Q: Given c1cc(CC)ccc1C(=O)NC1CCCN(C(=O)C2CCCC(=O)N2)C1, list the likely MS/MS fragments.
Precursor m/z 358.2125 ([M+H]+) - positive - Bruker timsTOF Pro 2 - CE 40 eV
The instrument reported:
133.065 / 999, 105.070 / 120, 84.081 / 93, 98.060 / 71, 233.166 / 43,
79.054 / 35, 103.054 / 25, 77.039 / 23
CCS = 187.6
